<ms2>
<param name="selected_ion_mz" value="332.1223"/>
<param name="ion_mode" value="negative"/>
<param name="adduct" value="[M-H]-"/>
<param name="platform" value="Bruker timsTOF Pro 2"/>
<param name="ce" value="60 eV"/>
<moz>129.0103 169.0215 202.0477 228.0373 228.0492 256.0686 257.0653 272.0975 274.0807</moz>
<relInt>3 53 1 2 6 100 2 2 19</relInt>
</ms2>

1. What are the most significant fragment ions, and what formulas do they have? 274.0807 C14H10F2N3O-; 256.0686 C14H8F2N3-; 169.0215 C7H3F2N2O-
2. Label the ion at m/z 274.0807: C14H10F2N3O-
3. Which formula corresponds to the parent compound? C17H17F2N3O2
4. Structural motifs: amide, aniline nitrogen, benzene ring, aryl fluoride
5. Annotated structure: CC(=O)Nc1cc(F)c(F)cc1NC(=O)c1cccc(N(C)C)c1
6. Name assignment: 3-(dimethylamino)-N-(2-acetamido-4,5-difluorophenyl)benzamide
